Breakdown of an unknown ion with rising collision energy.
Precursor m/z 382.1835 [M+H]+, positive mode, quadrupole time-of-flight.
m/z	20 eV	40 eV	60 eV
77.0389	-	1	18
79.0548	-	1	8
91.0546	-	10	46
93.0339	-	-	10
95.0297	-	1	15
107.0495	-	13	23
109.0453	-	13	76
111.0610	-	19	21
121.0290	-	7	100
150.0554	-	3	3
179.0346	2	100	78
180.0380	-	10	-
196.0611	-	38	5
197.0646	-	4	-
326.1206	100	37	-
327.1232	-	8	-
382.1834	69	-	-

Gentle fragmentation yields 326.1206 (C16H18F2NO4+) as the main ion, while stronger fragmentation makes 121.0290 (C7H5O2+) the main ion.
Which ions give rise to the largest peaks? 326.1206 C16H18F2NO4+; 196.0611 C9H10NO4+; 179.0346 C9H7O4+; 121.0290 C7H5O2+; 111.0610 C7H8F+; 109.0453 C7H6F+; 107.0495 C7H7O+; 95.0297 C6H4F+
Formula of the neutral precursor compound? C20H25F2NO4
Please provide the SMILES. CC(C)(C)OC(=O)COc1ccc(C(=O)NC2CC3(C2)CC(F)(F)C3)cc1
Name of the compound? tert-butyl 2-[4-({6,6-difluorospiro[3.3]heptan-2-yl}carbamoyl)phenoxy]acetate
